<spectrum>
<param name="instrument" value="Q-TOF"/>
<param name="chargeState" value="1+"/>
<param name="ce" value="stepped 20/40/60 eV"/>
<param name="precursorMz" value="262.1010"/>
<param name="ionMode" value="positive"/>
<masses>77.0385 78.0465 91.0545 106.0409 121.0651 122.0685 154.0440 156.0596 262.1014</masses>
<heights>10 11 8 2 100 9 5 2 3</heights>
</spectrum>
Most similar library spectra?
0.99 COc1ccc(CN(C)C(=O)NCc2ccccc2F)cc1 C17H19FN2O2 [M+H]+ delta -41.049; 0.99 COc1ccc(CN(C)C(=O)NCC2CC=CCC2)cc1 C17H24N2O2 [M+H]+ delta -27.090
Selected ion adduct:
[M+H]+
Formulas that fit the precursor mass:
C7H14F3N3O4 (+0.3 ppm), C13H15N3OS (+0.5 ppm), C11H17FNO3P (+2.7 ppm), C9H15N3O6 (-9.0 ppm); 23 CHNOPSFCl formulas within 10 ppm
Formula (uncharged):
C13H15N3OS
Assigned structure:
C(Sc1nnc(C2CC2)[nH]1)c1ccc(OC)cc1
Compound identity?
3-cyclopropyl-5-{[(4-methoxyphenyl)methyl]sulfanyl}-4H-1,2,4-triazole
